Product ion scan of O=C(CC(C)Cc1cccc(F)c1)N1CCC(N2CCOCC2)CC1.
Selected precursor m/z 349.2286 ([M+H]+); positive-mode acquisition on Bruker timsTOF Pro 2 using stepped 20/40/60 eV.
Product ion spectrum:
  349.2296 100 <C20H30FN2O2+>
  109.0452 42 <C7H6F+>
  84.0814 29 <C5H10N+>
  179.0873 14 <C11H12FO+>
  161.0765 10 <C11H10F+>
  171.1498 7 <C9H19N2O+>
  146.0531 5 <C10H7F+>
  88.0763 4 <C4H10NO+>
  262.1609 2 <C16H21FNO+>
Collision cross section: 176.6
